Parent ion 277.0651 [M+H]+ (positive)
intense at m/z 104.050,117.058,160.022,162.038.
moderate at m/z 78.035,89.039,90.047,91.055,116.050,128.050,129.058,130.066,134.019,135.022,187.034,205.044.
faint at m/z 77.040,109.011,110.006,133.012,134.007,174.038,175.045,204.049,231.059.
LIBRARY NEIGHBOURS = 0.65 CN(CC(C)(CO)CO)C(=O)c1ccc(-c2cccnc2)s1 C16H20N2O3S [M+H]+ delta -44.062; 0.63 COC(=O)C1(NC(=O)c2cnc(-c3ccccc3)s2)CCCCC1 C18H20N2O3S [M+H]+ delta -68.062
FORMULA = C13H12N2O3S
PRECURSOR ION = C13H13N2O3S+
RDBE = 9
SMILES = CC(NC(=O)c1ccc(-c2cccnc2)s1)C(=O)O
NAME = (2R)-2-{[5-(pyridin-3-yl)thiophen-2-yl]formamido}propanoic acid
INSTRUMENT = Bruker timsTOF Pro 2
COLLISION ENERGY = 60 eV
CCS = 171.4
